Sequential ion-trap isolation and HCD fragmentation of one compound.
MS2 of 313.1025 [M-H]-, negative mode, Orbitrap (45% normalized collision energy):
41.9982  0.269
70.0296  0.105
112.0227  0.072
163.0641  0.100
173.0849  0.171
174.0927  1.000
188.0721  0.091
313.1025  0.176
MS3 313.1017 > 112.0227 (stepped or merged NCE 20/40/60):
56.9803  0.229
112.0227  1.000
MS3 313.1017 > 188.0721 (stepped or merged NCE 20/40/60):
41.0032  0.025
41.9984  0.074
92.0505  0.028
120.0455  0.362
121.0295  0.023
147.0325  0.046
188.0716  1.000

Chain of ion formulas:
C17H17N2O2S- -(C12H11NO2)-> C5H6NS-
C17H17N2O2S- -(C6H7NS)-> C11H10NO2-
Q: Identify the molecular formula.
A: C17H18N2O2S
Q: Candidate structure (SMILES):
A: O=C(Cc1ccc(NC(=O)C2CC2)cc1)NCc1cccs1
